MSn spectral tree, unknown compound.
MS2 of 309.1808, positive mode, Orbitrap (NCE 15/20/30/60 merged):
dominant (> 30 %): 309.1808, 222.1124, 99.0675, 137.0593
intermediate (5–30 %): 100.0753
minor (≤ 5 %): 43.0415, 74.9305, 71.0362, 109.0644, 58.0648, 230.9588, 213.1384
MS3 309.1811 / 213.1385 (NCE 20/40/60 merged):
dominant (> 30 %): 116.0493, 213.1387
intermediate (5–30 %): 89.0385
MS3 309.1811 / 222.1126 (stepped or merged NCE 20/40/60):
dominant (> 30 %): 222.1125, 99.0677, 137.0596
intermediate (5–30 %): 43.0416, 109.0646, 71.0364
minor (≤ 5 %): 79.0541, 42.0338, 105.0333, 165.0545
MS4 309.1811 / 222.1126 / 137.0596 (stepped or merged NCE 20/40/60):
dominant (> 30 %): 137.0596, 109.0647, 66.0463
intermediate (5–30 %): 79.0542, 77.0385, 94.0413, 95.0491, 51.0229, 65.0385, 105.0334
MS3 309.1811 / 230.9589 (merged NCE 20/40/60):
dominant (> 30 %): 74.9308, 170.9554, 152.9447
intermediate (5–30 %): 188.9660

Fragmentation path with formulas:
C16H25N2O4+, minus C2H8O4 gives C14H17N2+
C16H25N2O4+, minus C4H9NO gives C12H16NO3+, minus C4H7NO gives C8H9O2+
State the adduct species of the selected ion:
[M+H]+
What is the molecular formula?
C16H24N2O4
Propose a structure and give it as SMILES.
COc1ccc(OCC(=O)NCCCN2CCOCC2)cc1
Exam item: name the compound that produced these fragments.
2-(4-methoxyphenoxy)-N-(3-morpholin-4-ylpropyl)acetamide
